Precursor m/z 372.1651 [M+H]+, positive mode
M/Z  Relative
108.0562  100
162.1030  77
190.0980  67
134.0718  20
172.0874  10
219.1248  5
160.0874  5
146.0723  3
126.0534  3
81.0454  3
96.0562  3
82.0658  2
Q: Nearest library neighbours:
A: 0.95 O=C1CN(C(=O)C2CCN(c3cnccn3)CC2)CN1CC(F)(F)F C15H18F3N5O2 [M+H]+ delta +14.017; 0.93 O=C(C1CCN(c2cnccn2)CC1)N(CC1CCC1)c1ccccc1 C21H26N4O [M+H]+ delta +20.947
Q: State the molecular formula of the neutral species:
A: C16H20F3N5O2
Q: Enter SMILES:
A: C1(=O)CN(C(=O)C2CCN(c3cnccn3)CC2)CN1CCC(F)(F)F
Q: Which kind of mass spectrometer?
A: Bruker timsTOF Pro 2
Q: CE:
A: 40 eV
Q: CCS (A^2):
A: 187.8
